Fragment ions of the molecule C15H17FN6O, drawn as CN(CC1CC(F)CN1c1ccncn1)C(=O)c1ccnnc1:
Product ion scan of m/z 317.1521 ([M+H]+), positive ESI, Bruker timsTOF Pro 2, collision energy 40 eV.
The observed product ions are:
Product m/z intensity   annotation
-----------------------------------
180.094     30.5        C9H11FN3+
166.078     5.7         C8H9FN3+
160.088     100.0
158.072     13.4
146.072     7.2
138.067     6.6         C6H8N3O+
133.077     8.9
120.057     28.0
107.025     14.3        C5H3N2O+
82.066      8.1         C5H8N+
81.046      7.4
CCS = 177.9
